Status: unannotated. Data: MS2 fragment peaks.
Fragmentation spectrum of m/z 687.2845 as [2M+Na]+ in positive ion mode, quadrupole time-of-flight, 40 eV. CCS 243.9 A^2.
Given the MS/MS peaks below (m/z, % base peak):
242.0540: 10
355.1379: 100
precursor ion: C32H40N8NaO8+
fragments: 355.1379 C16H20N4NaO4+; 242.0540 C10H9N3NaO3+
formula: C16H20N4O4
rdbe: 9
groups: carboxylic acid; amide; pyridine
smiles: c1cccc(-c2noc(CCC(=O)NC(C)(CC)CC(=O)O)n2)n1
name: 3-methyl-3-{3-[3-(pyridin-2-yl)-1,2,4-oxadiazol-5-yl]propanamido}pentanoic acid
